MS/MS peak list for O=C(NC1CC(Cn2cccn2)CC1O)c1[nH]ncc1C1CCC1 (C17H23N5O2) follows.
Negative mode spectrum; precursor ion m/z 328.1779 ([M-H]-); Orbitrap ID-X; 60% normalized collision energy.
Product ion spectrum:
(41.9981,19%)
(66.0344,28%)
(67.0296,13%)
(93.0453,100%)
(121.0764,8%)
